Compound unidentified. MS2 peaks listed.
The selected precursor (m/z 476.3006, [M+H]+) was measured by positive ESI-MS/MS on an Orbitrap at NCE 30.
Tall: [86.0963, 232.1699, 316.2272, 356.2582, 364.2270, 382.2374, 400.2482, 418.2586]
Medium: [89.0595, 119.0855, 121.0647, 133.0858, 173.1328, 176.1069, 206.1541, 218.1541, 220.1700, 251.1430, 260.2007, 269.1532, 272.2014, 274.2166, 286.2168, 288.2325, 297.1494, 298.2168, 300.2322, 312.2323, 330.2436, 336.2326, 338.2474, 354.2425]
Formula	C27H41NO6
Smiles	CC(C)CC1NC(=O)C23OC(=O)CC4OC(C)(C)OC4C(O)CCC(C)=CC2C=C(C)C(C)C13
